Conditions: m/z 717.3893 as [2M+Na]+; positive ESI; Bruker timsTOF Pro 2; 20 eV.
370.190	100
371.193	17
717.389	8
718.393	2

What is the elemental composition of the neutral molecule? C22H25N3O. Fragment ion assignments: 370.190 C22H25N3NaO+.
